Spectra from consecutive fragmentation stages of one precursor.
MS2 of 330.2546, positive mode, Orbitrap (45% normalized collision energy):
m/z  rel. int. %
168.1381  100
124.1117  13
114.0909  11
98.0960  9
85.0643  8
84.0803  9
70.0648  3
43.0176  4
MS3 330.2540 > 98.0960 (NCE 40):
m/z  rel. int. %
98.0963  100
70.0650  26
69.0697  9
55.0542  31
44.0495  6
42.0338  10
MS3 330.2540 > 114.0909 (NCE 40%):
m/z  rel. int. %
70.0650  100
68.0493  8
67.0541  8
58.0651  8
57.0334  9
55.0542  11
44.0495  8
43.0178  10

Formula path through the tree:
C20H32N3O+ -(C14H20N2O)-> C6H12N+
C20H32N3O+ -(C14H20N2)-> C6H12NO+
1. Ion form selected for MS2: [M+H]+
2. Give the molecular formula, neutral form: C20H31N3O
3. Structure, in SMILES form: c1ccc(N2CCN(C3CCN(CC4CCCO4)CC3)CC2)cc1
